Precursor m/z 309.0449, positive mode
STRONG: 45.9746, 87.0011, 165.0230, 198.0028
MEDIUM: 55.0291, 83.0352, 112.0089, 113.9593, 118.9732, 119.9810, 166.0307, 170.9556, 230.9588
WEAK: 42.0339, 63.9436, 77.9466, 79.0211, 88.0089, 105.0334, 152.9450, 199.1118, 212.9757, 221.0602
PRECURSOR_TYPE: [M+H]+
Give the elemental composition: C8H8N10S2
Assigned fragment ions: 112.0089 C4H4N2S+; 83.0352 C2H3N4+
Predicted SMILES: Cn1nnnc1Sc1ccc(Sc2nnnn2C)nn1
Which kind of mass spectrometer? Orbitrap ID-X
Energy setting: 20% (normalized)
